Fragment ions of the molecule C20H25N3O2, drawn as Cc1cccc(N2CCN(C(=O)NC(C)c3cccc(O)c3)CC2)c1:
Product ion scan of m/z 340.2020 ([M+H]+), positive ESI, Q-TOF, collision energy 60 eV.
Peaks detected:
- large, >30%: 103.0548 [C8H7+]
- medium, 5-30%: 193.0659, 151.0725
- small, <5%: 152.0721 [C8H10NO2+]
